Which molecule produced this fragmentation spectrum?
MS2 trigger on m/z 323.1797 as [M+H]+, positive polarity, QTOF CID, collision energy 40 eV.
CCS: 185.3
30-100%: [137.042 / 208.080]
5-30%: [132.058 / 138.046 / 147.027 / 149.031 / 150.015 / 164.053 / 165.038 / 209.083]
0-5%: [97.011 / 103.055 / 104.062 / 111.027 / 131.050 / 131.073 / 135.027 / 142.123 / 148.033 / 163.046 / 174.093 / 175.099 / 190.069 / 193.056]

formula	C17H26N2O2S
smiles	Cc1ccc(C2CC2C(=O)NCCN2CC(C)OC(C)C2)s1
